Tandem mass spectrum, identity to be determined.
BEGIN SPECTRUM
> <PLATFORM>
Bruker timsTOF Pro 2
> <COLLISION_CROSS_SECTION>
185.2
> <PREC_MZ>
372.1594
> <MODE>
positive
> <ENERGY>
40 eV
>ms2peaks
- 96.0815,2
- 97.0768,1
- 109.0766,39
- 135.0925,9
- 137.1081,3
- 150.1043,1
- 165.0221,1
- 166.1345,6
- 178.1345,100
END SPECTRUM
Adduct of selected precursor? [M+H]+. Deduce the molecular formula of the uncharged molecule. C19H22ClN5O. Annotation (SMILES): Clc1cccc(-c2noc(CCN3CCCC(c4nccn4C)C3)n2)c1. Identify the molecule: 1-{2-[3-(3-chlorophenyl)-1,2,4-oxadiazol-5-yl]ethyl}-3-(1-methyl-1H-imidazol-2-yl)piperidine.
